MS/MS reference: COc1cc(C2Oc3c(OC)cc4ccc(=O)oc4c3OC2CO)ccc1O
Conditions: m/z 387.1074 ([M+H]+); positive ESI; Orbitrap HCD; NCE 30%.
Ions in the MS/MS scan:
MZ=130.0412|INT=7 C9H6O+
MZ=131.0491|INT=36 C9H7O+
MZ=133.0647|INT=7 C9H9O+
MZ=145.0647|INT=13 C10H9O+
MZ=147.0441|INT=6 C9H7O2+
MZ=149.0597|INT=5 C9H9O2+
MZ=150.0675|INT=10 C9H10O2+
MZ=161.0597|INT=20 C10H9O2+
MZ=162.0675|INT=100 C10H10O2+
MZ=163.0752|INT=8 C10H11O2+
MZ=207.0289|INT=27 C10H7O5+
MZ=209.0446|INT=13 C10H9O5+
MZ=229.0497|INT=3 C13H9O4+
MZ=249.0548|INT=4 C16H9O3+
MZ=277.0500|INT=4 C17H9O4+
MZ=337.0707|INT=76 C19H13O6+
